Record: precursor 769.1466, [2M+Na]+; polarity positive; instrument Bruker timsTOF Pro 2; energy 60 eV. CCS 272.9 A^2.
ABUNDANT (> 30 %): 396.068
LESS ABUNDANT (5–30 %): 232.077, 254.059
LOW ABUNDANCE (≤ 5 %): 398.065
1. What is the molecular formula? C19H16FNO4S
2. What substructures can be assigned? amide; sulfone; benzene ring; furan; aryl fluoride
3. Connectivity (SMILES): O=C(NCCS(=O)(=O)c1ccccc1)c1ccc(-c2ccccc2F)o1
